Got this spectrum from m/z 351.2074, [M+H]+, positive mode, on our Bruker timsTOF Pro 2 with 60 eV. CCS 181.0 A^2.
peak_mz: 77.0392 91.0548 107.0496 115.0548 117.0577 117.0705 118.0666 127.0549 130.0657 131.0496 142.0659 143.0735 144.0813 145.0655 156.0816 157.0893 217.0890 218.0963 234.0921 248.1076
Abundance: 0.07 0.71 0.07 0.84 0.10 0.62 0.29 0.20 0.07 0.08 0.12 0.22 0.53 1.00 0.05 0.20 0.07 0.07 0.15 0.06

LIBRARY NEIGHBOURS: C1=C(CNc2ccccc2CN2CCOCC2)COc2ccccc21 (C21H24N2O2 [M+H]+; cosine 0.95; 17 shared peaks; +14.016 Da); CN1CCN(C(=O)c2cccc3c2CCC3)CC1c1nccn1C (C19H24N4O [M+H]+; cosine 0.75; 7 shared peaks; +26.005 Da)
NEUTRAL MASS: 350.1994
CANDIDATE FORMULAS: C22H26N2O2 (+2.0 ppm), C14H31ClN6S (-5.2 ppm), C20H25F3N2 (+9.0 ppm); 33 CHNOPSFCl formulas within 10 ppm
FORMULA: C22H26N2O2
FRAGMENTS: 145.0655 C10H9O+; 144.0813 C10H10N+; 117.0705 C9H9+; 115.0548 C9H7+; 91.0548 C7H7+
GROUPS: alcohol, tertiary amine, aniline nitrogen, benzene ring, piperidine
SMILES: c1cccc2c1OCC(CNc1ccccc1CN1CCC(O)CC1)=C2
